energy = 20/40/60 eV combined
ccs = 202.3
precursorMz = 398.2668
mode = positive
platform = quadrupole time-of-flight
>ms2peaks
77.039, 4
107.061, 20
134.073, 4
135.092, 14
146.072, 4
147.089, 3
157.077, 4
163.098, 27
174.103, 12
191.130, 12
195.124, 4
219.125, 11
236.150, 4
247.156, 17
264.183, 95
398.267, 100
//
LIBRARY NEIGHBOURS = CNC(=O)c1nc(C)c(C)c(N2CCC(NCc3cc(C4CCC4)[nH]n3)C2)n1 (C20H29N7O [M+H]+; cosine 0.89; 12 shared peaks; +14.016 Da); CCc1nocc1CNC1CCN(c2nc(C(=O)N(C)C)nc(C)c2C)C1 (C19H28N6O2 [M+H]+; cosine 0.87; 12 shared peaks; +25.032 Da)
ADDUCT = [M+H]+
NEUTRAL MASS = 397.2590
FORMULA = C21H31N7O
FRAGMENTS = 264.183 C13H22N5O+, 247.156 C13H19N4O+, 163.098 C8H11N4+, 135.092 C8H11N2+, 107.061 C6H7N2+
RDBE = 10
SMILES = Cc1nc(C(=O)N(C)C)nc(N2CCC(NCc3cc(C4CCC4)[nH]n3)C2)c1C
